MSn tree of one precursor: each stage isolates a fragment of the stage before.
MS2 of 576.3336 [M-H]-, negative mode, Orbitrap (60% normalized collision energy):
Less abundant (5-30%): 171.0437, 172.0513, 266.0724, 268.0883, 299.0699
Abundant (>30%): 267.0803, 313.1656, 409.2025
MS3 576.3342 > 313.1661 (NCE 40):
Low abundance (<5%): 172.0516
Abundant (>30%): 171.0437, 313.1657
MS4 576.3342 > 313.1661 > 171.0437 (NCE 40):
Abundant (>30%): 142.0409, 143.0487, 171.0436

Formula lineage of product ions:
C33H43FN5O3- -(C16H22FNO)-> C17H21N4O2-
formula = C33H44FN5O3
name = Belizatinib
smiles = CC(C)NC(=O)C1CCC(n2c(NC(=O)c3ccc(F)cc3)nc3ccc(CN4CCC(C(C)(C)O)CC4)cc32)CC1
